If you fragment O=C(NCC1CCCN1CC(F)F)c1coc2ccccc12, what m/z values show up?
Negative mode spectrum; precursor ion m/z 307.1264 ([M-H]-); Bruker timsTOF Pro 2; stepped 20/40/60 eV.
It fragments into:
# Major [over 30%]
117.0339 287.1205
# Moderate [5 to 30%]
267.1137
# Minor [up to 5%]
133.0306
Ion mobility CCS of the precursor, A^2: 170.6
